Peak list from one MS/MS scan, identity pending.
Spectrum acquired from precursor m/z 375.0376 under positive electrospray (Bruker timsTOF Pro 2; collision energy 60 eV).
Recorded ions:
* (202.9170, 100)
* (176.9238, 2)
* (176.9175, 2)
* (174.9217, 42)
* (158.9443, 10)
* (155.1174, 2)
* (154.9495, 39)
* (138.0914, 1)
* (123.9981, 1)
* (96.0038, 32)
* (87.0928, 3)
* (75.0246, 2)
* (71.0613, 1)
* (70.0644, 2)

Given [M+H]+, one obtains M = 375.0376 - 1.0073 = 374.0303 Da.
Elemental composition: C14H19BrN2O3S, +0.9 ppm, RDBE 6.
Going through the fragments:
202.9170 C6H4BrOS+, loss of C8H16N2O2
174.9217 C5H4BrS+, loss of C9H16N2O3
154.9495 C6H4Br+, loss of C8H16N2O3S
96.0038 C5H4S+, loss of C9H16BrN2O3
87.0928 C4H11N2+, loss of C10H9BrO3S
The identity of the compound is CC(CS(=O)(=O)c1ccc(Br)cc1)C(=O)N1CCC(N)C1, formula C14H19BrN2O3S.
